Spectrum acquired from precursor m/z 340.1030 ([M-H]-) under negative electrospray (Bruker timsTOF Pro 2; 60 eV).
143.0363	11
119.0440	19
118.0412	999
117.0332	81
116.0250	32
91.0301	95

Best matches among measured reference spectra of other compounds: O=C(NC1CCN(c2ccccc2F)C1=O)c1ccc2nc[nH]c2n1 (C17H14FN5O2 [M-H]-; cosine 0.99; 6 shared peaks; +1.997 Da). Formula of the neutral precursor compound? C14H14F3N5O2. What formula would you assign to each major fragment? 118.0412 C6H4N3-; 116.0250 C6H2N3-; 91.0301 C5H3N2-. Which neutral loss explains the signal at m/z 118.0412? C8H9F3N2O2. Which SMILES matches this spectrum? O=C(NC1CCCN(CC(F)(F)F)C1=O)c1ccc2nc[nH]c2n1.
